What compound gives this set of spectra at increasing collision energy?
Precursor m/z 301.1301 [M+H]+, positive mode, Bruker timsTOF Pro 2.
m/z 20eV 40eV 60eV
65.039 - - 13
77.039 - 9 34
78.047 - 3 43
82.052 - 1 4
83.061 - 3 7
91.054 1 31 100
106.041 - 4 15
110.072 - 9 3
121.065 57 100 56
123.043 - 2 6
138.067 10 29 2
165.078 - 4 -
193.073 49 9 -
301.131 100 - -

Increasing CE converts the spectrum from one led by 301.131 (C15H17N4O3+) to one led by 91.054 (C7H7+).
What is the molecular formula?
C15H16N4O3
Canonical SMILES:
COc1cccc(Cn2c(=O)c3c(ncn3C)n(C)c2=O)c1
